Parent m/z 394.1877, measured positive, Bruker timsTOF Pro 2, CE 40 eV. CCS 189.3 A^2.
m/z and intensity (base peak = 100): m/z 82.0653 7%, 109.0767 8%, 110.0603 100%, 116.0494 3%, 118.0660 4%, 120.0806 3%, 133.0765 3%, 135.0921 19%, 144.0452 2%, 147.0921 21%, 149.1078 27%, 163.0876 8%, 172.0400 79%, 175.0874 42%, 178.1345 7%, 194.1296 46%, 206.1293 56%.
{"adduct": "[M+H]+", "neutral_mass": "393.1801", "precursor_ion": "C21H24N5O3+", "fragments": "206.1293 C11H16N3O+; 194.1296 C10H16N3O+; 175.0874 C10H11N2O+; 172.0400 C10H6NO2+; 110.0603 C6H8NO+", "formula": "C21H23N5O3", "smiles": "Cc1c(C2C(CNC(=O)c3cccc4ccc(O)nc34)CC(=O)N2C)cnn1C"}
